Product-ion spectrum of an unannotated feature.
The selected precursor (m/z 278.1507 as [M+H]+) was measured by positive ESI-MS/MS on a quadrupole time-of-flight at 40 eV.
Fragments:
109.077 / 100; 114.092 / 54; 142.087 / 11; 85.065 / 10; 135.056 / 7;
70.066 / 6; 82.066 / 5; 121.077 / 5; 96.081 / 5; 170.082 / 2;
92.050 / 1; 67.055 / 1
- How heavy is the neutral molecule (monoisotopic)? 277.1426
- What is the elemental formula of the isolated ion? C14H20N3O3+
- Fragment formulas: 142.087 C7H12NO2+; 114.092 C6H12NO+; 109.077 C6H9N2+
- formula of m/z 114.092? C6H12NO+
- Neutral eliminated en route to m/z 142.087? C7H8N2O
- Deduce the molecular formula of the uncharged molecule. C14H19N3O3
- Number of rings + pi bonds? 7
- Groups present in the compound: amide, lactam, alcohol, pyridine
- Predicted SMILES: Cc1ncccc1NC(=O)CN1CCCCC(O)C1=O
